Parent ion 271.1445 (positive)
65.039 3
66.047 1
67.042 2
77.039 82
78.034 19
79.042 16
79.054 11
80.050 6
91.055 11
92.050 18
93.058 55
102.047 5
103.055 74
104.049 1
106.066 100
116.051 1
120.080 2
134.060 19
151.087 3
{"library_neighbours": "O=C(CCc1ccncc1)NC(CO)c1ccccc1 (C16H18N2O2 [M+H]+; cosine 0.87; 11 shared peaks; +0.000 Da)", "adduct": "[M+H]+", "formula": "C16H18N2O2", "precursor_ion": "C16H19N2O2+", "fragments": "106.066 C7H8N+; 103.055 C8H7+; 77.039 C6H5+", "groups": "amide; alcohol; benzene ring; pyridine", "name": "N-(2-hydroxy-1-phenylethyl)-3-(pyridin-3-yl)propanamide", "smiles": "O=C(CCc1cccnc1)NC(CO)c1ccccc1", "instrument": "Bruker timsTOF Pro 2", "collision_energy": "60 eV", "ccs": "159.4"}
